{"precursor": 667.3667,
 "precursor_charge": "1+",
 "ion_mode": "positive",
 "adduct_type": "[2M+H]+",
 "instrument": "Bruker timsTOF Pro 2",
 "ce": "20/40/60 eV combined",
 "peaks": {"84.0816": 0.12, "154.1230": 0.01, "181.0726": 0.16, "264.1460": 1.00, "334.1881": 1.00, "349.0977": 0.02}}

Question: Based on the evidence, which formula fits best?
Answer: C16H23N5O3
Question: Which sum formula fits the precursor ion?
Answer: C32H47N10O6+
Question: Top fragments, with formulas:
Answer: 334.1881 C16H24N5O3+, 264.1460 C12H18N5O2+, 181.0726 C7H9N4O2+, 84.0816 C5H10N+
Question: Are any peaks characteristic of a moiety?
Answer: 84.0816 = tetrahydropyridinium (piperidine type)
Question: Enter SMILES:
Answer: CC(C)C(=O)N1CCC(Nc2c(C#N)c(=O)n(C)c(=O)n2C)CC1
